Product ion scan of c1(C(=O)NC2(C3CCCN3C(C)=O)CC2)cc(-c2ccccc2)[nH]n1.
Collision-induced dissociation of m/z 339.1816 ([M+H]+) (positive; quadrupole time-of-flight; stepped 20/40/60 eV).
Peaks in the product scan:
s (above 30% of base peak)	297.1718, 110.0968, 171.0561, 279.1610, 280.1491
m (5-30%)	152.1077, 116.0498, 339.1817, 115.0546, 151.1236, 82.0651, 77.0387
w (below 5%)	93.0699, 170.0719, 91.0545
Ion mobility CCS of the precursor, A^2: 185.7
